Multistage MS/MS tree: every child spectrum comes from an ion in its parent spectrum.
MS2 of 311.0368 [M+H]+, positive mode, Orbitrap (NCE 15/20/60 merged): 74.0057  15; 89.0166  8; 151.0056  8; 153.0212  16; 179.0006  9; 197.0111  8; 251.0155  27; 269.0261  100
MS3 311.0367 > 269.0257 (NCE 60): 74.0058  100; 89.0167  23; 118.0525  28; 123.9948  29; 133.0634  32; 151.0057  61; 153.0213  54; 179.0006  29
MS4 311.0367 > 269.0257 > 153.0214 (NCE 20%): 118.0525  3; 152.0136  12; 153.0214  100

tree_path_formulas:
C12H12ClN4O2S+ -(C2H2O)-> C10H10ClN4OS+
FORMULA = C12H11ClN4O2S
SMILES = CSc1nc(=O)c(-c2cc(Cl)ccc2NC(C)=O)n[nH]1
